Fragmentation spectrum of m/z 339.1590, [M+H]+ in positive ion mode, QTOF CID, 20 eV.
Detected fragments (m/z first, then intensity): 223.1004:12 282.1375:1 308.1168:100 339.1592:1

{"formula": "C16H23ClN4O2", "precursor_ion": "C16H24ClN4O2+", "rdbe": "7", "smiles": "CNC(=O)NC(=O)CCN1CCN(Cc2ccccc2Cl)CC1"}
